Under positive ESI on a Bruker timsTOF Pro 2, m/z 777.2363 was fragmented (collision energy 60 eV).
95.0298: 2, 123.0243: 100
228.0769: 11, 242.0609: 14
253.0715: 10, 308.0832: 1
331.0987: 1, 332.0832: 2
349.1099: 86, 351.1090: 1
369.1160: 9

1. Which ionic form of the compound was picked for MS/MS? [2M+H]+
2. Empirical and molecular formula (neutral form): C19H15F3N4O2
3. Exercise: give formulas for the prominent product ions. 349.1099 C19H14FN4O2+, 228.0769 C12H10N3O2+, 123.0243 C7H4FO+
4. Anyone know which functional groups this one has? amide; benzene ring; pyrazole; aryl fluoride
5. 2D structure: Cc1[nH]nc(C(F)F)c1NC(=O)c1cccc(NC(=O)c2ccc(F)cc2)c1
